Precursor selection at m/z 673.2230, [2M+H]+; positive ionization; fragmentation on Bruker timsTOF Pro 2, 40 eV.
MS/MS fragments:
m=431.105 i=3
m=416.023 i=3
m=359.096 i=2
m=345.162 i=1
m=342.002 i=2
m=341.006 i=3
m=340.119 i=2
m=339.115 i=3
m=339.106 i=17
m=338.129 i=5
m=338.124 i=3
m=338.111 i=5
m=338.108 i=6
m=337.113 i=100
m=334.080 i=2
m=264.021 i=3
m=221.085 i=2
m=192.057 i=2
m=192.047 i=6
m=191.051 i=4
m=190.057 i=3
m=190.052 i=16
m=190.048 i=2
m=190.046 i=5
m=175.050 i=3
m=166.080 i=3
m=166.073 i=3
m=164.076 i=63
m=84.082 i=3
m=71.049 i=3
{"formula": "C12H18F2N4O3S", "fragments": "84.082 C5H10N+", "rdbe": "5", "smiles": "CC1CN(C(=O)Nc2cnn(CC(F)F)c2)CCS(=O)(=O)C1"}
